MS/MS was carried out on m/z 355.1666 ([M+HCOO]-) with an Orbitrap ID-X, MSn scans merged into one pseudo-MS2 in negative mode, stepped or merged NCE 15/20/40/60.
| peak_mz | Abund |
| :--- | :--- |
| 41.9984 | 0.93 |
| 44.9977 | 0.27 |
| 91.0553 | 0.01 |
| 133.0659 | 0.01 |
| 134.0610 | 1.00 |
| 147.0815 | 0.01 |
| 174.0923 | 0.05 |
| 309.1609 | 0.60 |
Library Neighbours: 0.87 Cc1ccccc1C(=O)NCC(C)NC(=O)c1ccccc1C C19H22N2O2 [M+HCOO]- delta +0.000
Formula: C19H22N2O2
Fragments: 309.1609 C19H21N2O2-; 174.0923 C11H12NO-; 134.0610 C8H8NO-; 41.9984 CNO-
Diagnostic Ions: 41.9984 = cyanate
Smiles: Cc1cccc(C(=O)NCC(C)NC(=O)c2cccc(C)c2)c1
